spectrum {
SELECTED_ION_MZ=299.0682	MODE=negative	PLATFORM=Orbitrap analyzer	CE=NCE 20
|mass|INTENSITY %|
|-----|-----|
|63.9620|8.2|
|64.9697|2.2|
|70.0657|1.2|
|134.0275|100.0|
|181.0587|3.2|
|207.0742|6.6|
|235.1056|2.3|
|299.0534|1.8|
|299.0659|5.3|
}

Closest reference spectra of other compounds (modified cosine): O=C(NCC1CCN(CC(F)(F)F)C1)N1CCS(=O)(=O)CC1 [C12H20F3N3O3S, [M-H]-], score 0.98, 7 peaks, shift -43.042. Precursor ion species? [M-H]-. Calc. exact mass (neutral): 300.0755. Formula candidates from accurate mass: C10H15F3N2O3S (-0.2 ppm), C8H9F5N6O (-1.1 ppm), C21H10F2 (+1.4 ppm), C11H8F4N6 (+2.7 ppm), C13H17FN2OS2 (-3.9 ppm); 25 CHNOPSFCl formulas within 5 ppm. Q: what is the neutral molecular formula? C10H15F3N2O3S. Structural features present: sulfone; urea; trifluoromethyl. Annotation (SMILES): O=C(NCC1(C(F)(F)F)CC1)N1CCS(=O)(=O)CC1.
